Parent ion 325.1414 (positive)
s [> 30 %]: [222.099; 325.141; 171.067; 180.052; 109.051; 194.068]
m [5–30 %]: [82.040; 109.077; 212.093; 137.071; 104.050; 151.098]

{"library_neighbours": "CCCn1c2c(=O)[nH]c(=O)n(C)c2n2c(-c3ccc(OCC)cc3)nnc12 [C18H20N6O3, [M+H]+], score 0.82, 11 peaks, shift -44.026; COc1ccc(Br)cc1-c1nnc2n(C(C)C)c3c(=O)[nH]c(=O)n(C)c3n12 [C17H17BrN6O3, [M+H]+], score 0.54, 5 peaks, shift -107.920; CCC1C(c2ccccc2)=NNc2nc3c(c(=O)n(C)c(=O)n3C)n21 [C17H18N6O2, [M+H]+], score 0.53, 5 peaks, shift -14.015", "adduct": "[M+H]+", "neutral_mass": "324.1335", "candidate_formulas": "C16H16N6O2 (+2.0 ppm), C21H21FS (-2.1 ppm), C16H24N2OS2 (+3.4 ppm), C8H21ClN10S (-5.8 ppm), C11H14F2N10 (-9.2 ppm); 53 CHNOPSFCl formulas within 10 ppm", "formula": "C16H16N6O2", "groups": "benzene ring; imidazole; pyrimidine", "smiles": "CCCn1c2c(=O)[nH]c(=O)n(C)c2n2c(-c3ccccc3)nnc12", "instrument": "Bruker timsTOF Pro 2", "collision_energy": "20/40/60 eV combined", "ccs": "173.3"}
